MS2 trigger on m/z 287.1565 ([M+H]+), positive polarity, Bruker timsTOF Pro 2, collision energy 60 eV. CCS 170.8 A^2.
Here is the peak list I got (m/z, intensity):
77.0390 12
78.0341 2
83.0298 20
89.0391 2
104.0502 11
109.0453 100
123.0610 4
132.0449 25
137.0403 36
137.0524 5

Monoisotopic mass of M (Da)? 286.1481
Ion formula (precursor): C17H20FN2O+
Annotation, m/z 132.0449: C8H6NO+
Elemental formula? C17H19FN2O
Predicted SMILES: CCNCc1ccccc1NC(=O)c1ccc(F)c(C)c1
Any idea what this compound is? N-{2-[(ethylamino)methyl]phenyl}-4-fluoro-3-methylbenzamide
